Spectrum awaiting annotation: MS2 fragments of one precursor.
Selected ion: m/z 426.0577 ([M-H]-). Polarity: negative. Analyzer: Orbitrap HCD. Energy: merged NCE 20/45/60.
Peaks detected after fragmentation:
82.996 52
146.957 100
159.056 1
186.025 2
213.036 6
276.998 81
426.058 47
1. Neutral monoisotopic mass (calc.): 427.0660
2. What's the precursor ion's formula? C20H16N3O4S2-
3. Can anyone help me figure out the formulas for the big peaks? 146.957 C4H3O2S2-; 82.996 C4H3S-
4. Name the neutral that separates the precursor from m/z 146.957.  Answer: C16H13N3O2
5. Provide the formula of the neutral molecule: C20H17N3O4S2
6. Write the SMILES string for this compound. CCOc1ccc(-c2nc(-c3ccc(NS(=O)(=O)c4cccs4)cc3)no2)cc1
